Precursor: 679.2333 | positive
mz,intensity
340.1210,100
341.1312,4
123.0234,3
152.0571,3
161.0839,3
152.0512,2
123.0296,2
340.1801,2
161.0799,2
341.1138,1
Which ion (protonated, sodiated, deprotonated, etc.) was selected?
[2M+H]+
Exact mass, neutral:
339.1132
What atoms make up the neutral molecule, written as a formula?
C17H14FN5O2
State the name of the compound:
2-[(2-fluorophenyl)formamido]-N-[3-(4H-1,2,4-triazol-4-yl)phenyl]acetamide
Assigned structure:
O=C(CNC(=O)c1ccccc1F)Nc1cccc(-n2cnnc2)c1
Which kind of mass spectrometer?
Bruker timsTOF Pro 2
Which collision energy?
40 eV
CCS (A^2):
291.4
